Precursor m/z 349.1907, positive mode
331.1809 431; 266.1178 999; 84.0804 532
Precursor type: [M+H]+
Which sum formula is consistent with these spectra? C22H24N2O2
For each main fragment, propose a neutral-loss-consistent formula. 331.1809 C22H23N2O+; 266.1178 C17H16NO2+; 84.0804 C5H10N+
Which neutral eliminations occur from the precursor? H2O (water) to 331.1809
Substructure-indicative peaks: 84.0804 = tetrahydropyridinium (piperidine type)
Any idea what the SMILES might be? COc1ccc(-c2cc(C(O)C3CCCCN3)c3ccccc3n2)cc1
Instrument: Orbitrap ID-X
Energy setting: NCE 30%
